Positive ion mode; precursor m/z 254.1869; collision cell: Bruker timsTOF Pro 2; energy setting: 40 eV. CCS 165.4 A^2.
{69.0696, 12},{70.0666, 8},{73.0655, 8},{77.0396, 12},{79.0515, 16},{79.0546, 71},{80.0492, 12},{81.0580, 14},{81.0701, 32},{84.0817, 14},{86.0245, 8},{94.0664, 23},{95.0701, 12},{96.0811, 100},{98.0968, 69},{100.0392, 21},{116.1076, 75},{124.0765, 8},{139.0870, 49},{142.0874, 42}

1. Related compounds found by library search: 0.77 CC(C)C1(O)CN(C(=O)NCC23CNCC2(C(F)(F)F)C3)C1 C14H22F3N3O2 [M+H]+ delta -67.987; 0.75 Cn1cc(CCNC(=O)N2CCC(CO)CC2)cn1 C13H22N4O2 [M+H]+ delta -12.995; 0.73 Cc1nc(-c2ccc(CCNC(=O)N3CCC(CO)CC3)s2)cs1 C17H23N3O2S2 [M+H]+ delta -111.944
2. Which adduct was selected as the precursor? [M+H]+
3. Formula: C13H23N3O2
4. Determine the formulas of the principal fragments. 139.0870 C7H11N2O+, 116.1076 C6H14NO+, 98.0968 C6H12N+, 96.0811 C6H10N+, 79.0546 C6H7+
5. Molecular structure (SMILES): CC(C)C1(O)CN(C(=O)NC2CC3(C2)CC3N)C1
